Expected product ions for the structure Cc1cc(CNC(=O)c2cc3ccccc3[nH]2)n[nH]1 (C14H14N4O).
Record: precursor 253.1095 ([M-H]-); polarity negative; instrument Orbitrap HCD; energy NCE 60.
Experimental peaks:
41.9981 100 CNO-
81.0452 3 C4H5N2-
116.0500 50 C8H6N-
141.0453 6 C9H5N2-
159.0557 5 C9H7N2O-
